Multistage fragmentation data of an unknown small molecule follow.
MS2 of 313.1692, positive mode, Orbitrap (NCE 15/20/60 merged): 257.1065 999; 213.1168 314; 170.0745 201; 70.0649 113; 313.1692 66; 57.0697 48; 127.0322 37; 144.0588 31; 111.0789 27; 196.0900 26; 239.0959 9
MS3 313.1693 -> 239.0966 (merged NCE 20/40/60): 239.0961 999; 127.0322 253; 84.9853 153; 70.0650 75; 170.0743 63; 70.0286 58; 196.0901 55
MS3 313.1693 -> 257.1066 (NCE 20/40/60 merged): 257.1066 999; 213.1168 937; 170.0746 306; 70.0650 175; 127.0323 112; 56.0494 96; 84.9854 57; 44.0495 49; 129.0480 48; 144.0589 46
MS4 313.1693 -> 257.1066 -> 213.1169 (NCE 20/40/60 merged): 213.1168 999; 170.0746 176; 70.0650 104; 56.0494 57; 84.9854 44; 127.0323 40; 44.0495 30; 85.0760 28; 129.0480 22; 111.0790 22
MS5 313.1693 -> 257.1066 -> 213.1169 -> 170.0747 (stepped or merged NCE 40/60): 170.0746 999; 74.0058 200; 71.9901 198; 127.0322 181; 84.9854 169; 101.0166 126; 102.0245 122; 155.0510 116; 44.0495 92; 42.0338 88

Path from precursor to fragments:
C14H25N4O2S+ -(C4H10O)-> C10H15N4OS+
C14H25N4O2S+ -(C4H8)-> C10H17N4O2S+ -(CO2)-> C9H17N4S+ -(C2H5N)-> C7H12N3S+
1. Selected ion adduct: [M+H]+
2. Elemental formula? C14H24N4O2S
3. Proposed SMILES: CC(C)c1nnc(N2CCN(C(=O)OC(C)(C)C)CC2)s1
